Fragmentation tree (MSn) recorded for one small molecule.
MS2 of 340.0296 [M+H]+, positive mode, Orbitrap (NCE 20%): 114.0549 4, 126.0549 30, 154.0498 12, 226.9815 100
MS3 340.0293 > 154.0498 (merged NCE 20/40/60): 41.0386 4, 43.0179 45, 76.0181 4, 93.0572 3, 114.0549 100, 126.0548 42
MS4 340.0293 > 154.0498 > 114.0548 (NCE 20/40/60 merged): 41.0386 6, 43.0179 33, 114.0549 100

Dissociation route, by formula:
C13H15BrN3O3+ -(C6H7BrN2)-> C7H8NO3+ -(C2O)-> C5H8NO2+
{"formula": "C13H14BrN3O3", "smiles": "Cc1cc(COCC(=O)N(C)c2ccc(Br)cn2)no1"}
